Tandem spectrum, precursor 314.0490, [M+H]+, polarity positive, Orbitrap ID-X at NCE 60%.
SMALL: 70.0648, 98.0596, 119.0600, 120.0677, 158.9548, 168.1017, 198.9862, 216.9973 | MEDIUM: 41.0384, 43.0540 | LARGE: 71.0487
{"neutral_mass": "313.0426", "precursor_ion": "C12H17BrN3O2+", "fragments": "198.9862 C7H8BrN2+; 158.9548 C4H4BrN2+; 71.0487 C4H7O+; 43.0540 C3H7+; 41.0384 C3H5+", "formula": "C12H16BrN3O2", "smiles": "O1CCCC1C(=O)N1CC(Cn2cc(Br)cn2)C1"}
